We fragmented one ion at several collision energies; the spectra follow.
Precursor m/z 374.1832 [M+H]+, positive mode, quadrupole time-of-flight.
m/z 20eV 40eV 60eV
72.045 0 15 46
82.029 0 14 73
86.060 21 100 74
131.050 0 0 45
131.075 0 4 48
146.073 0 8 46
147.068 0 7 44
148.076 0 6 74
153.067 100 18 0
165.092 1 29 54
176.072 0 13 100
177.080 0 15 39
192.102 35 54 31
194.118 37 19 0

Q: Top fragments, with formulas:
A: 194.118 C11H16NO2+; 192.102 C11H14NO2+; 177.080 C8H9N4O+; 176.072 C10H10NO2+; 165.092 C10H13O2+; 148.076 C9H10NO+; 147.068 C7H7N4+; 131.075 C9H9N+
Q: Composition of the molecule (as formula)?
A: C18H23N5O4
Q: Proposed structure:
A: COc1cc2c(cc1OC)CN(C(=O)c1cn(CC(=O)N(C)C)nn1)CC2
